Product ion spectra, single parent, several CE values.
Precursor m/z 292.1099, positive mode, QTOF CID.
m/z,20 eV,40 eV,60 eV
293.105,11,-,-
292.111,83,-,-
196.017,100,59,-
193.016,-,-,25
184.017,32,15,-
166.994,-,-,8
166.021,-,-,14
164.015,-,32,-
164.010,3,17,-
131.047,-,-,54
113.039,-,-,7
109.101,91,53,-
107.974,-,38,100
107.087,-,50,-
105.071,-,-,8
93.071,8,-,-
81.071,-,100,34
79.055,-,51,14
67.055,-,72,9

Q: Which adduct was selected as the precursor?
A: [M+H-H2O]+
Q: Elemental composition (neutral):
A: C12H18F3N3OS
Q: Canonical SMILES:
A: CN(CC1(O)CCCCCC1)c1nc(C(F)(F)F)ns1
